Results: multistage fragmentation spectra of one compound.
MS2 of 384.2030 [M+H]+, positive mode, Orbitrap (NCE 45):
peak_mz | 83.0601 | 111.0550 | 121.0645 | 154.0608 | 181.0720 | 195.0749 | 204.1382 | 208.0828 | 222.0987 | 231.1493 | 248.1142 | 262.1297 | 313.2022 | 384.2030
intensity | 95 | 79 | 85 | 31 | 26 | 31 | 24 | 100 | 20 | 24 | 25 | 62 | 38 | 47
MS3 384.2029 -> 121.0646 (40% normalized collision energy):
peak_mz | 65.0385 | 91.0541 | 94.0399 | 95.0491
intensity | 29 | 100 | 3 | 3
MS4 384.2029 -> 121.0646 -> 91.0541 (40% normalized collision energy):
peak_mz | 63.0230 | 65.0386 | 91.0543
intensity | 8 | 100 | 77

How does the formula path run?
C20H26N5O3+ -(C12H17N5O2)-> C8H9O+ -(CH2O)-> C7H7+
FORMULA	C20H25N5O3
SMILES	COc1ccccc1CC1CCN(c2nc3c(c(=O)[nH]c(=O)n3C)n2C)CC1
